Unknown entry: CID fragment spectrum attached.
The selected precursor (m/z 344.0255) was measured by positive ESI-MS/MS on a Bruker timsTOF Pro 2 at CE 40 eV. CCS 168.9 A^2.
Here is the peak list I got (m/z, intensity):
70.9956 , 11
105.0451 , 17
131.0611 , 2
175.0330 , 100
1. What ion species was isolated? [M+H]+
2. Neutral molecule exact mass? 343.0173
3. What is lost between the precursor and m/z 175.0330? C3H2F3N3S
4. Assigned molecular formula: C12H8F3N5S2
5. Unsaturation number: 10
6. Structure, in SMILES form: FC(F)(F)c1nnc(NCc2csc(-c3ccccn3)n2)s1
